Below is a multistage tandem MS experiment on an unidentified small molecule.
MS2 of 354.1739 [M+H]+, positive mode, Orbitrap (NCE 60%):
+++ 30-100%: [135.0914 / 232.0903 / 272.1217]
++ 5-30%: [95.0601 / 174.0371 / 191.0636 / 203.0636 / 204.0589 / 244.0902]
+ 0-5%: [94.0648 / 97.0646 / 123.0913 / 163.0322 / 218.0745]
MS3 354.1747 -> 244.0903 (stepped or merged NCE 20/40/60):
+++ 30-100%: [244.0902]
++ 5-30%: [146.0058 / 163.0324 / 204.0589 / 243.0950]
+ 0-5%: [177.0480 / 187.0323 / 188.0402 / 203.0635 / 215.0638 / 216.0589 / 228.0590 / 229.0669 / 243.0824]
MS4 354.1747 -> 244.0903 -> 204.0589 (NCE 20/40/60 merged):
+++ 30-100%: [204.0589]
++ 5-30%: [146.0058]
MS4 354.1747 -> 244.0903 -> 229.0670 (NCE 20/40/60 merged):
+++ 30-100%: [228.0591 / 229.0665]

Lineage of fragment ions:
C19H24N5S+ -(C6H10N2)-> C13H14N3S+ -(C3H4)-> C10H10N3S+
C19H24N5S+ -(C6H10N2)-> C13H14N3S+ -(CH3)-> C12H11N3S+
- Formula: C19H23N5S
- Any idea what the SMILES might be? Cc1cnn(CC2CN(c3nc(C)nc4sc5c(c34)CCCC5)C2)c1
